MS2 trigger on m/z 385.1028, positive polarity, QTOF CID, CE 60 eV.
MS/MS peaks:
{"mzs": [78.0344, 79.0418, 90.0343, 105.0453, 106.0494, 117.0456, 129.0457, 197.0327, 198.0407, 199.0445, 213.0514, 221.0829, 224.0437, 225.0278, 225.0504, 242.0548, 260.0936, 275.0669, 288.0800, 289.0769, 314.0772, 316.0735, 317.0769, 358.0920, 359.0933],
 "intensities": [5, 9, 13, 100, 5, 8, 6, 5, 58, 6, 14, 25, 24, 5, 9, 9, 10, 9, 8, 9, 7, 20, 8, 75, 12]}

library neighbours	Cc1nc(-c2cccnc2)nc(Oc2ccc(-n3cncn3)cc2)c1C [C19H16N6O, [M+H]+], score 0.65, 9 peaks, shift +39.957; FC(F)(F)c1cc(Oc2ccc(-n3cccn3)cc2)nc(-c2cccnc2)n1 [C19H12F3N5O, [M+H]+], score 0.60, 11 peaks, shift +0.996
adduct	[M+H]+
formula	C18H11F3N6O
smiles	FC(F)(F)c1cc(Oc2ccc(-n3cncn3)cc2)nc(-c2cccnc2)n1
